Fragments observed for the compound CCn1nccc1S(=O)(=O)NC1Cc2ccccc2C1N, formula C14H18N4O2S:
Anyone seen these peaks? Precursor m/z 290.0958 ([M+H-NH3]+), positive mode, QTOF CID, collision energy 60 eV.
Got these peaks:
167.076: 27; 152.063: 38; 130.066: 394 <C9H8N+>; 128.049: 24 <C9H6N+>; 115.055: 45 <C9H7+>; 103.054: 999 <C8H7+>; 102.046: 27 <C8H6+>; 89.038: 37 <C7H5+>; 77.039: 268 <C6H5+>; 67.030: 23 <C3H3N2+>
Collision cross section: 158.4
